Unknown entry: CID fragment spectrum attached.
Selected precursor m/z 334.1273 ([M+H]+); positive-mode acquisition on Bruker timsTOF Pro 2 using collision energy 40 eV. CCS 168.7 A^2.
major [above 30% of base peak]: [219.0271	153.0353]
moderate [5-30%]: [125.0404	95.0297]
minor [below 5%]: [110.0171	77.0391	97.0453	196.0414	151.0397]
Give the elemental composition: C15H18F3NO4. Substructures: amide, methoxy, benzene ring, trifluoromethyl. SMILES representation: COc1ccc(OC(F)(F)F)c(C(=O)NCC2CCCOC2)c1.
